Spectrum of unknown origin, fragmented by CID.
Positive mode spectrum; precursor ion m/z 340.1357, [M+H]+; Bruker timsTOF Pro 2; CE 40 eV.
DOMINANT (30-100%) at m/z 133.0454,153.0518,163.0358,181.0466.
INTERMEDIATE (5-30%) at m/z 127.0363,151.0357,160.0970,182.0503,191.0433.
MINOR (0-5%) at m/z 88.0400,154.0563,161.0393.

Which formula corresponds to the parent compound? C17H19F2NO4. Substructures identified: carboxylic acid; amide; benzene ring; aryl fluoride. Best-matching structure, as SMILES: O=C(O)CN(C(=O)C1CC1c1ccc(F)c(F)c1)C1CCOCC1.
